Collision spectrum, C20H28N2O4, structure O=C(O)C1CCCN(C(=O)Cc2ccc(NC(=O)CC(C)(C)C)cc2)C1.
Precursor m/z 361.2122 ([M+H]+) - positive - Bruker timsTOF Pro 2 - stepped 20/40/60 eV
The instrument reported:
mass_to_charge = np.array([361.212,106.066,130.087,112.076,343.202,232.134,84.081,315.208,204.139,263.140])
rel = np.array([100,76,40,32,31,25,20,7,4,3])
assignment = ["C20H29N2O4+","C7H8N+","C6H12NO2+","C6H10NO+","C20H27N2O3+","C14H18NO2+","C5H10N+","C19H27N2O2+","C13H18NO+","C14H19N2O3+"]
Collision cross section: 192.4
